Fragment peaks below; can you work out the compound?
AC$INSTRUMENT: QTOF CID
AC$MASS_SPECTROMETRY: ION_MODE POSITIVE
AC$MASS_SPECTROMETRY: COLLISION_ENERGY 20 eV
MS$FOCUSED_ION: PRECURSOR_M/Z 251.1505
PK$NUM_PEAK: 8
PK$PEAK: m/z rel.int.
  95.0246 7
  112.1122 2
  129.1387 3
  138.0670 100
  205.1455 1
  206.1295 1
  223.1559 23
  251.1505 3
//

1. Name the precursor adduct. [M+H]+
2. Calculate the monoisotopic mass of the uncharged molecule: 250.1430
3. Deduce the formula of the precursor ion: C12H19N4O2+
4. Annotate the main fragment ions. 223.1559 C11H19N4O+; 138.0670 C6H8N3O+; 129.1387 C7H17N2+; 95.0246 C4H3N2O+
5. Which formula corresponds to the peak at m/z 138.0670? C6H8N3O+
6. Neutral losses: CO (carbon monoxide) to 223.1559
7. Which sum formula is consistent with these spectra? C12H18N4O2
8. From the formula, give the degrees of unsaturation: 6
9. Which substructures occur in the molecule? amide, lactam, piperazine, pyrazole
10. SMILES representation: CC(C)CC1C(=O)NCCN1C(=O)c1cn[nH]c1
